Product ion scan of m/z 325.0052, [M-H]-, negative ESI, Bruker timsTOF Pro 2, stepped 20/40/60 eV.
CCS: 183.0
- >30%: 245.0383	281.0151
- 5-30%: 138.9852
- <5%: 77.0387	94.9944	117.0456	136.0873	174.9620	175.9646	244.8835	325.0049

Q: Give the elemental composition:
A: C13H11ClN2O4S
Q: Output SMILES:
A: O=C(O)c1cc(S(=O)(=O)NCc2ccccn2)ccc1Cl
